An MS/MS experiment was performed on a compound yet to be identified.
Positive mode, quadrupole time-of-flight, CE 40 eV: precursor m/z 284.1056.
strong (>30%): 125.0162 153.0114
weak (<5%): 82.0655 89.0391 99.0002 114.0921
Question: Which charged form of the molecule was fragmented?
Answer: [M+H]+
Question: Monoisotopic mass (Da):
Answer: 283.0975
Question: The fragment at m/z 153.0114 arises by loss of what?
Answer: C6H13NO2
Question: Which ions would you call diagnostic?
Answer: 125.0162 = chlorobenzyl
Question: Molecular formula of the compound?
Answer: C14H18ClNO3
Question: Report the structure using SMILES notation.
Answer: COC1CC(CO)N(C(=O)c2ccc(Cl)cc2C)C1
